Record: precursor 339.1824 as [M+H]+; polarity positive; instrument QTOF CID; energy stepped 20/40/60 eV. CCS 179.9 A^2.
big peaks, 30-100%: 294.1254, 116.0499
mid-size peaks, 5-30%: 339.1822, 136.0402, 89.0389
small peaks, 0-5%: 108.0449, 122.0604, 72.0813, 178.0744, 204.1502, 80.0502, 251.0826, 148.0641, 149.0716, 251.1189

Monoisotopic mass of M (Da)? 338.1743. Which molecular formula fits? C19H22N4O2. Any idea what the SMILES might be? Cc1ccc(C(=O)N(CCN(C)C)Cc2cccc(C#N)c2)c(=O)[nH]1.
